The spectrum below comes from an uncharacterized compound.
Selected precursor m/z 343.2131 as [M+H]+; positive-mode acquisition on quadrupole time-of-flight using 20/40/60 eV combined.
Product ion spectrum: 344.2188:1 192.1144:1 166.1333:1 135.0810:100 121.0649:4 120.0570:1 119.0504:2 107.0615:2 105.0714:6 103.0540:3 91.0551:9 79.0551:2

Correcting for [M+H]+, the parent compound comes out at 343.2131 - 1.0073 = 342.2058 Da.
33 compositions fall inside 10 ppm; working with C19H26N4O2 (+0.7 ppm; RDBE 9).
What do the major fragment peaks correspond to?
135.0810 C9H11O+, loss of C10H16N4O
121.0649 C8H9O+, loss of C11H18N4O; methoxybenzyl
105.0714 C8H9+, loss of C11H18N4O2
91.0551 C7H7+, loss of C12H20N4O2; benzyl/tropylium
Matched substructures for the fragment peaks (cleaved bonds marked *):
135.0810 *Cc1ccc(OC)c(C)c1
121.0649 *c1ccc(OC)c(C)c1
105.0714 *Cc1ccc(*)c(C)c1
91.0551 *c1ccc(*)c(C)c1
The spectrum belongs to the C19H26N4O2 compound COc1ccc(CNC(=O)N2CCC(Cc3cnn(C)c3)C2)cc1C.
